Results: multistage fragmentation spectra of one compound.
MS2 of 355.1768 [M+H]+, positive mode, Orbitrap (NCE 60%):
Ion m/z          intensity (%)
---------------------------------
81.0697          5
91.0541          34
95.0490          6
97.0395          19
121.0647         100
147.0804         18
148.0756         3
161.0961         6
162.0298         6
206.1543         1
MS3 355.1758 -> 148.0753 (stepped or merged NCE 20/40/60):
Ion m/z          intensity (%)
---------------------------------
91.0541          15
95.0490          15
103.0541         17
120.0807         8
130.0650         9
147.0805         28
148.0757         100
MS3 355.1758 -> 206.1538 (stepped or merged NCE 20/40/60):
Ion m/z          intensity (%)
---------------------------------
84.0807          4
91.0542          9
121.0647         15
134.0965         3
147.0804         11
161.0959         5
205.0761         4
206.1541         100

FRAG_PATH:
C19H23N4O3+ -(C6H3N3O2)-> C13H20NO+
FORMULA: C19H22N4O3
SMILES: COc1cccc(CC2CCN(C(=O)c3nccnc3C(N)=O)CC2)c1
